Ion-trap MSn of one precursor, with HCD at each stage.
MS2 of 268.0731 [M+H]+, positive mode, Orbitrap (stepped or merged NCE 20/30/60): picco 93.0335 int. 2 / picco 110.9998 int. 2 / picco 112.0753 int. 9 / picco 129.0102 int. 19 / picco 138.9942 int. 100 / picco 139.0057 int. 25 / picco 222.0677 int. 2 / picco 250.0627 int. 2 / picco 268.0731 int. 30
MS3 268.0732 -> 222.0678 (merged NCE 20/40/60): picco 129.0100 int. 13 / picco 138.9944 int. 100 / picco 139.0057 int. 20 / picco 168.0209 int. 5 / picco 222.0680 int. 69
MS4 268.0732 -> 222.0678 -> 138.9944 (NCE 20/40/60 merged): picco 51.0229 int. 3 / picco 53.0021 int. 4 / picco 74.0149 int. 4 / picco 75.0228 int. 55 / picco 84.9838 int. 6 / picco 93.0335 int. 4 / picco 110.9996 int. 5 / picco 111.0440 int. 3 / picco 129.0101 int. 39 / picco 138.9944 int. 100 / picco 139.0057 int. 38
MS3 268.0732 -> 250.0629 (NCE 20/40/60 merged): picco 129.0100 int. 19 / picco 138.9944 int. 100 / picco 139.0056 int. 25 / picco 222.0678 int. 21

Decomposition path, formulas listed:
C13H15ClNO3+ -(CH2O2)-> C12H13ClNO+ -(C5H9N)-> C7H4ClO+
C13H15ClNO3+ -(H2O)-> C13H13ClNO2+
Formula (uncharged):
C13H14ClNO3
What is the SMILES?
O=C(O)C1CCN(C(=O)c2ccc(Cl)cc2)CC1
